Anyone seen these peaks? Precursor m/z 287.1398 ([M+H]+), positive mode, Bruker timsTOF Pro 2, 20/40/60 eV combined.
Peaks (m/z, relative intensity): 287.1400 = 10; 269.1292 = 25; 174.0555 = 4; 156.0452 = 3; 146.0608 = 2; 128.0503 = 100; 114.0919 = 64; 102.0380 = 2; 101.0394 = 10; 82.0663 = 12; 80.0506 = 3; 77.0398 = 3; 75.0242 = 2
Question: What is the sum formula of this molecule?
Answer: C16H18N2O3
Question: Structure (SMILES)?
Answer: COC1CC(CO)N(C(=O)c2nccc3ccccc23)C1
